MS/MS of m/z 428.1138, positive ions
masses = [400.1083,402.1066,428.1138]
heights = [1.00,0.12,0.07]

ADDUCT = [M+Na]+
CANDIDATE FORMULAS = C13H18ClF2N9O2 (+1.4 ppm), C21H19N5O2S (-3.4 ppm), C11H26ClFN7O2PS (-8.2 ppm); 152 CHNOPSFCl formulas within 10 ppm
FORMULA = C21H19N5O2S
FRAGMENTS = 400.1083 C21H19N3NaO2S+
SMILES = C#CCCC1(CCNC(=O)c2cnc3sc(Cc4ccccc4)cn3c2=O)N=N1
INSTRUMENT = Bruker timsTOF Pro 2
COLLISION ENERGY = 20 eV
CCS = 204.2
